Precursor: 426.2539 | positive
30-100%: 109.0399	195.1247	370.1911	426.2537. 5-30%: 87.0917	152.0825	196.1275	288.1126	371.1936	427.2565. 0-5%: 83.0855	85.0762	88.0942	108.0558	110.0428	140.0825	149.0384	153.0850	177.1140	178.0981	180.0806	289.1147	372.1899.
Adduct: [M+H]+
Formula: C20H35N5O3S
Fragments: 370.1911 C16H28N5O3S+; 288.1126 C10H18N5O3S+; 195.1247 C9H15N4O+; 152.0825 C7H10N3O+; 109.0399 C5H5N2O+; 87.0917 C4H11N2+
Groups: amide; sulfonamide; piperazine; pyrazole
Smiles: Cc1cc(C(=O)N2CCN(S(=O)(=O)N(C)C3CCCCC3)CC2)nn1C(C)(C)C
Instrument: Bruker timsTOF Pro 2
Collision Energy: 20/40/60 eV combined
Ccs: 201.7
